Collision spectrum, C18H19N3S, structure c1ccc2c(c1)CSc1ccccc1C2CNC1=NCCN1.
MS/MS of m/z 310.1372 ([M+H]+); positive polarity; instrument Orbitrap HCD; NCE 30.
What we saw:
91.0538: 10% C7H7+
147.0260: 21% C9H7S+
223.0578: 22% C15H11S+
225.0733: 100% C15H13S+
310.1373: 6% C18H20N3S+
